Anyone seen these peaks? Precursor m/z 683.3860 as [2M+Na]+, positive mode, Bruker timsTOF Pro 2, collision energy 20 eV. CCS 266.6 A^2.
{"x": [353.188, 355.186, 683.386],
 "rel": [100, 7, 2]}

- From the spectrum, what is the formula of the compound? C16H30N2O3S
- formula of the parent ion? C32H60N4NaO6S2+
